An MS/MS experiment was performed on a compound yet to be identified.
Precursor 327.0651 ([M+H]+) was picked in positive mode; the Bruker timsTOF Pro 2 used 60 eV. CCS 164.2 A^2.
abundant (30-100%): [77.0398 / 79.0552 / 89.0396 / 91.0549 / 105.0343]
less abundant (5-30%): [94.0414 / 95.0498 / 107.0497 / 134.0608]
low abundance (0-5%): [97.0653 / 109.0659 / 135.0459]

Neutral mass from [M+H]+: 327.0651 - 1.0073 = 326.0578 Da.
formula_candidates=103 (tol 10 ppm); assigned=C13H14N2O6S; error=+1.7 ppm; rdbe=8
Going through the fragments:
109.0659 C7H9O+, loss of C6H6N2O5S
107.0497 C7H7O+, loss of C6H8N2O5S; hydroxybenzyl
105.0343 C7H5O+, loss of C6H10N2O5S
91.0549 C7H7+, loss of C6H8N2O6S; benzyl/tropylium
89.0396 C7H5+, loss of C6H10N2O6S
79.0552 C6H7+, loss of C7H8N2O6S
77.0398 C6H5+, loss of C7H10N2O6S; phenyl
Assign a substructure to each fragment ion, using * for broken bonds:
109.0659 *c1ccc(OC)c(*)c1
107.0497 *c1ccc(OC)c(*)c1
105.0343 *c1ccc(OC)c(*)c1
The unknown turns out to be 2-{4-methoxy-3-[(5-methyl-1,2-oxazol-4-yl)sulfamoyl]phenyl}acetic acid; its formula is C13H14N2O6S and its SMILES is COc1ccc(CC(=O)O)cc1S(=O)(=O)Nc1cnoc1C.
